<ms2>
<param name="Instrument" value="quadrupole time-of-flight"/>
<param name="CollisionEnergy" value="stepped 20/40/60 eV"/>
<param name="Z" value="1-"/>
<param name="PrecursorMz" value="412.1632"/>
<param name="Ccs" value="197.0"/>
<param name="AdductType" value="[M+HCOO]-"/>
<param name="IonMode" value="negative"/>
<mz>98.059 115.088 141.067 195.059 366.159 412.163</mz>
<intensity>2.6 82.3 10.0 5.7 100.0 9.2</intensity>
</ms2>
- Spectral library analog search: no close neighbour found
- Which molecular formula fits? C18H26ClN3O3
- Label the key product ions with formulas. 366.159 C18H25ClN3O3-; 195.059 C11H12ClO-; 141.067 C6H9N2O2-; 115.088 C5H11N2O-
- Name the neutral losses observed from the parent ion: CH2O2 (formic acid from the adduct) to 366.159
- How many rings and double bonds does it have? 7
- Groups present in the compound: amide; urea; benzene ring; aryl chloride
- Connectivity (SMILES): CCNC(=O)C(C)NC(=O)NCC1(c2cccc(Cl)c2)CCOCC1
